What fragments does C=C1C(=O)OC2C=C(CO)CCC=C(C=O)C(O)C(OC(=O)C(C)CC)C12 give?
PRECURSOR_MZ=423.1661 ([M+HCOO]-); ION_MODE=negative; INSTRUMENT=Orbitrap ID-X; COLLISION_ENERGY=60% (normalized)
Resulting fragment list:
# m/z | Relative | ion
44.9978 | 999 | CHO2-
93.0342 | 43 | 
95.0499 | 77 | 
101.0605 | 126 | C5H9O2-
149.0604 | 25 | 
155.0862 | 29 | 
157.0655 | 36 | 
183.0809 | 44 | 
